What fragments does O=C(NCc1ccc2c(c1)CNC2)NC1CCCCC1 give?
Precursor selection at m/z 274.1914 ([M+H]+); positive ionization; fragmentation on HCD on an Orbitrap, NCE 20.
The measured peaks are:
5-30%: [100.112,120.081,149.107,175.087]
above 30% of base peak: [132.081,274.192]
